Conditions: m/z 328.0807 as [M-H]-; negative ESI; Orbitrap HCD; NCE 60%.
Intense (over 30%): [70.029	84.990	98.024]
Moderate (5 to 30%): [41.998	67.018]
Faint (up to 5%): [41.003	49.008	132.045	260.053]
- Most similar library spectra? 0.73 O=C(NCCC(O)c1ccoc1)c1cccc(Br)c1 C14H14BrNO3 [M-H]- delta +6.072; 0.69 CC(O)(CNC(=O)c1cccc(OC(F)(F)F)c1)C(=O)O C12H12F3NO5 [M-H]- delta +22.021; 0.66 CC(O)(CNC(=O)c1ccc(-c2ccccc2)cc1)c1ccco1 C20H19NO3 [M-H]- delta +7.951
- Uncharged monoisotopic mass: 329.0875
- Formula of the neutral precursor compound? C15H14F3NO4
- Determine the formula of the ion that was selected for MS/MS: C15H13F3NO4-
- Unsaturation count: 8
- What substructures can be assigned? amide, alcohol, benzene ring, furan, trifluoromethyl
- Proposed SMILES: CC(O)(CNC(=O)c1ccc(OC(F)(F)F)cc1)c1ccco1
